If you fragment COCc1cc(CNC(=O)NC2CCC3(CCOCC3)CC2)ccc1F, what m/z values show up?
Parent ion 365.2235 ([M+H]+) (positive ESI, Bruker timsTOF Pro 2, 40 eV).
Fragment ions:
83.050 19
107.086 27
109.065 42
123.061 86
138.072 100
151.112 46
168.139 29
181.078 31
